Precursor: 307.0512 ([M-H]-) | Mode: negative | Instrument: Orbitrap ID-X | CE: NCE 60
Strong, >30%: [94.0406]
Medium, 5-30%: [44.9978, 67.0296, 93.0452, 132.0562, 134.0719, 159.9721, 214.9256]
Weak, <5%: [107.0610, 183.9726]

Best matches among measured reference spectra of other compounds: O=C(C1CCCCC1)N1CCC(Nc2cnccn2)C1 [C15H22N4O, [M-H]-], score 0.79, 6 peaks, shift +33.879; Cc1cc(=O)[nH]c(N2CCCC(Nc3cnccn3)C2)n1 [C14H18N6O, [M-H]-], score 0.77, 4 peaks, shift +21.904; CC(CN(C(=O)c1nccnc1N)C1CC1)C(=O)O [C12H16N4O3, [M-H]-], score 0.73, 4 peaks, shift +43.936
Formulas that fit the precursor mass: C8H19F2N2O2PS2 (-2.9 ppm), C14H14Cl2N4 (-3.5 ppm), C9H10F6N2O3 (-3.5 ppm); 42 CHNOPSFCl formulas within 5 ppm
MolecularFormula: C14H14Cl2N4
Formula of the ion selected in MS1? C14H13Cl2N4-
Which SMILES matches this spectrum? Clc1ccc(N2CCC(Nc3cnccn3)C2)cc1Cl
